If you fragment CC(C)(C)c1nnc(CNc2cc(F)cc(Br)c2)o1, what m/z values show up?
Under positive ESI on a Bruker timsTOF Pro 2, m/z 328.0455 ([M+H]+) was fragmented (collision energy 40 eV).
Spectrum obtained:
71.024 [59] "C2H3N2O+"
122.041 [7] "C7H5FN+"
123.049 [23] "C7H6FN+"
127.087 [100] "C6H11N2O+"
201.967 [94] "C7H6BrFN+"
CCS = 168.0
